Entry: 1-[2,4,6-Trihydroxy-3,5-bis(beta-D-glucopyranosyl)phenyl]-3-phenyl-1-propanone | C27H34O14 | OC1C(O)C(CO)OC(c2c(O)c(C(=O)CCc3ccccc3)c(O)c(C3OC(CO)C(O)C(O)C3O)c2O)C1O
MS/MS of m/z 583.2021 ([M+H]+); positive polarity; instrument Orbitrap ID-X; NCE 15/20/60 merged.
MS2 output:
| m/z | rel. int. | ion |
|---|---|---|
| 91.054 | 100 | C7H7+ |
| 105.070 | 82 | C8H9+ |
| 367.118 | 23 | C21H19O6+ |
| 379.118 | 18 | C22H19O6+ |
| 391.119 | 18 |  |
| 415.139 | 35 | C22H23O8+ |
| 445.149 | 39 | C23H25O9+ |
| 547.181 | 23 | C27H31O12+ |
